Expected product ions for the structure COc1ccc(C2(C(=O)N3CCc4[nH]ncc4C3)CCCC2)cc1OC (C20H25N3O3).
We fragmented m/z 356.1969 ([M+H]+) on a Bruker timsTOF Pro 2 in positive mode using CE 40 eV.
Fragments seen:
m/z 67.0544 (3) / 80.0498 (8) / 95.0610 (6) / 107.0611 (17) / 124.0873 (3) / 136.0522 (3) / 139.0760 (6) / 150.0665 (3) / 151.0760 (61) / 164.0832 (6) / 191.1070 (3) / 205.1225 (100)
Ion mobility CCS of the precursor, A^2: 181.5
